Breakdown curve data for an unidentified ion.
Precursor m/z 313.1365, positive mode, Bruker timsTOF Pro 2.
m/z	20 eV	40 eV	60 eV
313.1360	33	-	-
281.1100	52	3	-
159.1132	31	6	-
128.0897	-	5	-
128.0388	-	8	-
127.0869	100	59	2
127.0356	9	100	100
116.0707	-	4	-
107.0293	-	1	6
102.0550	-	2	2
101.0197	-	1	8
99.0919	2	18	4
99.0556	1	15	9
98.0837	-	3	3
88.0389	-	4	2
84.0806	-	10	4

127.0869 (C6H11N2O+) rules the low-energy spectrum, and 127.0356 (C7H5F2+) rules the high-energy one.
1. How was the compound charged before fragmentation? [M+H]+
2. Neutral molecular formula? C15H18F2N2O3
3. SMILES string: COC(=O)N1CCCN(C(=O)Cc2cc(F)ccc2F)CC1
4. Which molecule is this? methyl 4-[2-(2,5-difluorophenyl)acetyl]-1,4-diazepane-1-carboxylate
